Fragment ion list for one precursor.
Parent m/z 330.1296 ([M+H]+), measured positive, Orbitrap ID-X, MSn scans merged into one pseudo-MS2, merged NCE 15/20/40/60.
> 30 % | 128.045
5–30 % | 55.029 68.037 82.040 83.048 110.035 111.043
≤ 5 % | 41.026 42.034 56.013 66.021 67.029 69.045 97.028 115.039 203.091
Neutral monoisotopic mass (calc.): 329.1223. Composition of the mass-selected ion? C13H20N3O7+. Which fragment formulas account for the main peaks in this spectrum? 128.045 C4H6N3O2+, 111.043 C4H5N3O+, 110.035 C4H4N3O+, 83.048 C3H5N3+, 82.040 C3H4N3+. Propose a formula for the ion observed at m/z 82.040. C3H4N3+. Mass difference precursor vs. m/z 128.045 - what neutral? C9H14O5. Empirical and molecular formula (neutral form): C13H19N3O7. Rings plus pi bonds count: 6. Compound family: Pyrimidine nucleosides. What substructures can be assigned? ester; alcohol; pyrimidine. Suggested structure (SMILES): CC(C)C(=O)OCC1OC(n2ccc(NO)nc2=O)C(O)C1O.
